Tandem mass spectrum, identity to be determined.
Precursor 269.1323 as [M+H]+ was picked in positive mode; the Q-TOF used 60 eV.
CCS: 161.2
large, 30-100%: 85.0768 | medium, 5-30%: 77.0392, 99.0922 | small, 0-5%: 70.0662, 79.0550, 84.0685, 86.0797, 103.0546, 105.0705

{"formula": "C13H20N2O2S", "groups": "secondary amine; sulfonamide; benzene ring; piperazine", "smiles": "CCc1ccccc1S(=O)(=O)N1CCNCC1C"}
